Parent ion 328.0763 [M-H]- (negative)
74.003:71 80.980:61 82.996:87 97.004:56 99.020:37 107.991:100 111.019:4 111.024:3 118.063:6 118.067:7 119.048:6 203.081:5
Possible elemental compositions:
C16H15N3O3S (+0.5 ppm), C10H17ClF5NO3 (+5.7 ppm), C17H16NO4P (+5.7 ppm); 70 CHNOPSFCl formulas within 10 ppm
Give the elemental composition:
C16H15N3O3S
What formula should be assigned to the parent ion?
C16H14N3O3S-
Note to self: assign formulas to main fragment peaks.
118.067 C8H8N-; 99.020 C3H3N2O2-; 97.004 C3HN2O2-; 82.996 C4H3S-; 80.980 C4HS-
Compound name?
2-[2-oxo-5-(thiophen-2-yl)-2,3-dihydro-1,3,4-oxadiazol-3-yl]-N-(2-phenylethyl)acetamide
Compound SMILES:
O=C(Cn1nc(-c2cccs2)oc1=O)NCCc1ccccc1
Which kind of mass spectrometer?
Bruker timsTOF Pro 2
Which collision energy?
60 eV
Collision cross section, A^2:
181.1
